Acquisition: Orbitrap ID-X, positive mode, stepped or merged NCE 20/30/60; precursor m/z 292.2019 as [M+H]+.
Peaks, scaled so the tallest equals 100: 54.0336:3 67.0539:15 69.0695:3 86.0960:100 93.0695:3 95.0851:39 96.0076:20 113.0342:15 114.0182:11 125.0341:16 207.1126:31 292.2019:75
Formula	C16H25N3O2
Groups	amide, tertiary amine, piperidine
Smiles	O=C(NCC1(N2CCCCC2)CCCCC1)c1ccon1
